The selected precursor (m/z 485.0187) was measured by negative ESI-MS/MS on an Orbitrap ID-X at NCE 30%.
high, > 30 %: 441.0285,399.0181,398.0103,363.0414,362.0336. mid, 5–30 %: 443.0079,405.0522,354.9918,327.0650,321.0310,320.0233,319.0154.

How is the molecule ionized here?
[M-H]-
MONOISOTOPIC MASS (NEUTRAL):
486.0273
Which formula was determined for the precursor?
C24H15Cl2O7-
Peak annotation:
443.0079 C22H13Cl2O6-, 441.0285 C23H15Cl2O5-, 405.0522 C23H14ClO5-, 399.0181 C21H13Cl2O4-, 398.0103 C21H12Cl2O4-, 363.0414 C21H12ClO4-, 362.0336 C21H11ClO4-, 354.9918 C19H9Cl2O3-
What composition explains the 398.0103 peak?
C21H12Cl2O4-
Characteristic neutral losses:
C2H2O (ketene) to 443.0079; CO2 (carbon dioxide) to 441.0285
Q: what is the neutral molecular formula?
C24H16Cl2O7
Number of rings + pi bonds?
16
How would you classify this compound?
Organoheterocyclic compounds > Benzopyrans > 1-benzopyrans
Structural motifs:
carboxylic acid; ester; benzene ring; aryl chloride
Best-matching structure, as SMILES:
c1ccc(C2c3cc(Cl)c(OC(C)=O)cc3Oc3cc(OC(C)=O)c(Cl)cc32)c(C(=O)O)c1
